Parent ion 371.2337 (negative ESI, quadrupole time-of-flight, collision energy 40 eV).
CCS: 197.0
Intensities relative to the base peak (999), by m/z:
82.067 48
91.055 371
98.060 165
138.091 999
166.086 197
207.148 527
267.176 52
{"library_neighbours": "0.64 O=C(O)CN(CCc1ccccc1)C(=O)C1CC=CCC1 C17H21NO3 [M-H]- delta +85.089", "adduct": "[M-H]-", "candidate_formulas": "C22H32N2O3 (-0.9 ppm), C21H37ClO3 (-5.8 ppm), C18H36N4S2 (+7.6 ppm); 31 CHNOPSFCl formulas within 10 ppm", "formula": "C22H32N2O3", "fragments": "207.148 C12H19N2O-; 138.091 C8H12NO-; 91.055 C7H7-", "smiles": "CC(=O)NC1(C(=O)N2CCC(OCCc3ccccc3)CC2)CCCCC1"}
